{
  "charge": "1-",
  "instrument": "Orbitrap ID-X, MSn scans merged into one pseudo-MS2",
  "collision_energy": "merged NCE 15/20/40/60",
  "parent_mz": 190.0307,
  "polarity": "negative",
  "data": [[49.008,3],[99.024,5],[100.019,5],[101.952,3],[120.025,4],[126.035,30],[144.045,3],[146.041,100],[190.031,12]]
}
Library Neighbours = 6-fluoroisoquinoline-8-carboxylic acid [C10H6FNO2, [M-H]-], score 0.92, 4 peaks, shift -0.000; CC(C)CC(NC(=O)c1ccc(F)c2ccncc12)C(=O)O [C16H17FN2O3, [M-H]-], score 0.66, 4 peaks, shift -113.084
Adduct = [M-H]-
Candidate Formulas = C10H6FNO2 (-1.5 ppm), C5H7ClFN5 (+3.0 ppm), C13H5NO (+4.5 ppm)
Formula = C10H6FNO2
Smiles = O=C(O)c1ccc(F)c2ccncc12
